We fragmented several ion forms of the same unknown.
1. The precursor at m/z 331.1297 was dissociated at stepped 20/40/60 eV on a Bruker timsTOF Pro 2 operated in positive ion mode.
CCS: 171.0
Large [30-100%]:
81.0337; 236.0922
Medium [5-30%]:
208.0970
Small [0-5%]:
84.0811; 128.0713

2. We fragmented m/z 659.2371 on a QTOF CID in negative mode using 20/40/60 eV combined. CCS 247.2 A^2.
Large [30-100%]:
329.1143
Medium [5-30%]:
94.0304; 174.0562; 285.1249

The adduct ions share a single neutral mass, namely 330.1224 from 331.1297 as [M+H]+, 330.1222 from 659.2371 as [2M-H]-.
- Neutral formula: C17H18N2O5
- Peak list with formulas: from the [2M-H]- precursor, 329.1143 C17H17N2O5-, 285.1249 C16H17N2O3-, 174.0562 C10H8NO2-, 94.0304 C5H4NO-
- Enter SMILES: O=C(O)C1CCCN(C(=O)c2ccc(Cn3ccccc3=O)o2)C1
